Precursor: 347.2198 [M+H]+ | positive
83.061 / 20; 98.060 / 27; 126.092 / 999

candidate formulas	C22H31FS (-1.5 ppm), C17H26N6O2 (+2.3 ppm), C22H28F2O (+4.9 ppm), C15H25F3N6 (+9.4 ppm); 28 CHNOPSFCl formulas within 10 ppm
formula	C17H26N6O2
fragments	126.092 C7H12NO+
smiles	CCN1CCOC(CNC(=O)CCn2cccn2)C1c1nccn1C
name	N-{[(2S,3S)-4-ethyl-3-(1-methyl-1H-imidazol-2-yl)morpholin-2-yl]methyl}-3-(1H-pyrazol-1-yl)propanamide
instrument	Bruker timsTOF Pro 2
collision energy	40 eV
ccs	176.3
